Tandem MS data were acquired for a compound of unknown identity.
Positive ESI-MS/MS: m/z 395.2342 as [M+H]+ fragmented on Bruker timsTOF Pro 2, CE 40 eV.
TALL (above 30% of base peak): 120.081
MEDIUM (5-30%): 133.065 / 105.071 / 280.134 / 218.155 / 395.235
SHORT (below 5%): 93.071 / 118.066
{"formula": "C24H30N2O3", "smiles": "CC1CN(Cc2ccccc2CNC(=O)C2COc3ccccc3C2)CC(C)O1", "name": "N-({2-[(2,6-dimethylmorpholin-4-yl)methyl]phenyl}methyl)-3,4-dihydro-2H-1-benzopyran-3-carboxamide"}
